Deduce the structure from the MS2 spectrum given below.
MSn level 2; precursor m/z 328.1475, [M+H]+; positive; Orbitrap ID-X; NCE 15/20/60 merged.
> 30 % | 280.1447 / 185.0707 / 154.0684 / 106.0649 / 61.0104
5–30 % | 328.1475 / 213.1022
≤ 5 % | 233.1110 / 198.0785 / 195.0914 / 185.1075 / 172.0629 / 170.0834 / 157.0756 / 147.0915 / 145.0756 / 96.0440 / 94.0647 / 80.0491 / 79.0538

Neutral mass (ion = [M+H]+): 328.1475 - 1.0073 = 327.1402 Da.
A 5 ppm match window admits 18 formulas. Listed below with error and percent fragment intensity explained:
C8H19F2N9OS +0.3 ppm, 86%
C18H21N3OS -0.9 ppm, 100%
C15H22FN3O2S -4.4 ppm, 85%
Consensus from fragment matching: C18H21N3OS (-0.9 ppm error, RDBE 10).
Fragment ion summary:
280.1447 C17H18N3O+, loss of methanethiol (CH4S)
185.0707 C11H9N2O+, loss of C7H13NS
154.0684 C8H12NS+, loss of C10H10N2O
106.0649 C7H8N+, loss of C11H14N2OS
61.0104 C2H5S+, loss of C16H17N3O
Fragments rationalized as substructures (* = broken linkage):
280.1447 *CCC(C(=O)Nc1ccc2c(ccn2C)c1)n1cccc1
185.0707 *C(*)C(=O)Nc1ccc2c(ccn2C)c1
154.0684 *C(CCSC)n1cccc1
106.0649 *CCC(*)n1cccc1
The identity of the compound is CSCCC(C(=O)Nc1ccc2c(ccn2C)c1)n1cccc1, formula C18H21N3OS.
